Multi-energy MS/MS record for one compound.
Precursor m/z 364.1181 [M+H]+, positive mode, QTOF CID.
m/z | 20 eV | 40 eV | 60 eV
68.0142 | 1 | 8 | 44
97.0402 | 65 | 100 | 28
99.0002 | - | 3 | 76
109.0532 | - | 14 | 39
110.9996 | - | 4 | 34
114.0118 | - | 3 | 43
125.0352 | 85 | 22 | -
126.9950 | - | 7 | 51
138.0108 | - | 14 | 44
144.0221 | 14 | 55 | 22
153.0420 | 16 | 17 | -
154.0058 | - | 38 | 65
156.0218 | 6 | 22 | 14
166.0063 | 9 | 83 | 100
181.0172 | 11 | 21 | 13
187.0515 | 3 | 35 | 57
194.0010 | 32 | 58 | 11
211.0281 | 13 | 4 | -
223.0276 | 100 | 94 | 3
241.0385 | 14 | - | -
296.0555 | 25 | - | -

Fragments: 296.0555 C11H11ClN5O3+; 194.0010 C9H5ClNO2+; 166.0063 C8H5ClNO+; 156.0218 C7H7ClNO+; 154.0058 C7H5ClNO+; 144.0221 C6H7ClNO+; 138.0108 C7H5ClN+; 126.9950 C6H4ClO+
Formula: C16H18ClN5O3
Name: 1-(carbamoylmethyl)-N-[5-chloro-2-(cyclobutylmethoxy)phenyl]-1H-1,2,3-triazole-4-carboxamide
Smiles: c1(OCC2CCC2)ccc(Cl)cc1NC(=O)c1cn(CC(N)=O)nn1
